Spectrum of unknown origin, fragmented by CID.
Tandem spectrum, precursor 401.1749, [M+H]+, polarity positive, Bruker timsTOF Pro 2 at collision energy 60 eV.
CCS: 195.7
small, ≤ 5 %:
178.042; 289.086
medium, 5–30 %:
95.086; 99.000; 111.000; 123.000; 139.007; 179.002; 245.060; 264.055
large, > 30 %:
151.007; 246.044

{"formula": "C21H25ClN4O2", "smiles": "O=C(c1nc(C2CC2)n(-c2ccccc2Cl)n1)N1CCOC2(CCCCC2)C1", "name": "4-[1-(2-chlorophenyl)-5-cyclopropyl-1H-1,2,4-triazole-3-carbonyl]-1-oxa-4-azaspiro[5.5]undecane"}
